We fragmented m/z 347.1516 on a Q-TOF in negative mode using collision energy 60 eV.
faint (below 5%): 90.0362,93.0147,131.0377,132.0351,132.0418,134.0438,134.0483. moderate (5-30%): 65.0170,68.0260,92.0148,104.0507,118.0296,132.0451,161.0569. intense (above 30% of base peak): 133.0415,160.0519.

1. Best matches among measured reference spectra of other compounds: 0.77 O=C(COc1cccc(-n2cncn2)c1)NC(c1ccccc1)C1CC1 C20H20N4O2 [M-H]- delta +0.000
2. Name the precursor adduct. [M-H]-
3. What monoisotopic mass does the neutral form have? 348.1586
4. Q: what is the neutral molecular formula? C20H20N4O2
5. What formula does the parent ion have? C20H19N4O2-
6. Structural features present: amide; benzene ring
7. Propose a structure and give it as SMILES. O=C(COc1cccc(-n2cncn2)c1)NC1(c2ccccc2)CCC1
8. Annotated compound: N-(1-phenylcyclobutyl)-2-[3-(1H-1,2,4-triazol-1-yl)phenoxy]acetamide
